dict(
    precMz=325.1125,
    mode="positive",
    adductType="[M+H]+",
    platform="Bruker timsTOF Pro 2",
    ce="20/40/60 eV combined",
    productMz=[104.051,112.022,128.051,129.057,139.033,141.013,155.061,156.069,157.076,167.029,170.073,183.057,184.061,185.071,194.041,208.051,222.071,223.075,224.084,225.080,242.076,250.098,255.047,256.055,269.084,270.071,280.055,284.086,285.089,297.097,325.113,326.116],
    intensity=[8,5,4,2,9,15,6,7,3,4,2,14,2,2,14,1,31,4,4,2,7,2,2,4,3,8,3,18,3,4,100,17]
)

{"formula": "C17H16N4OS", "smiles": "CCN(C(=O)c1cnc(-c2ccccc2)nc1)c1nc(C)cs1"}
